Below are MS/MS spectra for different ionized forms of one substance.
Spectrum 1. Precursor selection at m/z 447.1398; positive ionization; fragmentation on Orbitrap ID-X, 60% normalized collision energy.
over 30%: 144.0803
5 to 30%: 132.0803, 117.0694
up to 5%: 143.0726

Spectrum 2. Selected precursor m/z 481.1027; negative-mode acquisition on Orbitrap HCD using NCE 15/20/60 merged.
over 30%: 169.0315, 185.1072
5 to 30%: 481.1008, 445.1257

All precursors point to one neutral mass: 446.1325 from 447.1398 as [M+H]+; 446.1333 from 481.1027 as [M+Cl]-.
What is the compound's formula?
C22H26N2O4S2
Q: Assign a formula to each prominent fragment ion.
from the [M+H]+ precursor, 144.0803 C10H10N+, 143.0726 C10H9N+, 132.0803 C9H10N+
Proposed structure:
CCc1ccc(S(=O)(=O)C2CS(=O)(=O)CC2NCCc2c[nH]c3ccccc23)cc1
